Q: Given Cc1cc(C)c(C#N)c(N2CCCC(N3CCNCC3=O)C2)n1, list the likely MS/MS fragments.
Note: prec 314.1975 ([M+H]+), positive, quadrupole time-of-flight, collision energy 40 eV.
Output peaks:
Strong (>30%) at m/z 160.088	186.103	214.135.
Medium (5-30%) at m/z 148.087	172.088	212.120.
